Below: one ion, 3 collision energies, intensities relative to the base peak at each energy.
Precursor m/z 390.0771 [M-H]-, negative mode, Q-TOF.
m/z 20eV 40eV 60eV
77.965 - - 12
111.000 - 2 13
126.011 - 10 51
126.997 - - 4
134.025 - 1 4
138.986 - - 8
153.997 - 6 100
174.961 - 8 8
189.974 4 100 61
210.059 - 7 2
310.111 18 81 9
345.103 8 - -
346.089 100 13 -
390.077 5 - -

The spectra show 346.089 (C15H21ClNO4S-) as the strongest signal at low energy, with 153.997 (C6H4NO2S-) taking its place at high energy.
Formula: C16H22ClNO6S
Smiles: OC(=O)c1ccc(S(=O)(=O)NCC(C)(C)C2(O)CCOCC2)cc1Cl
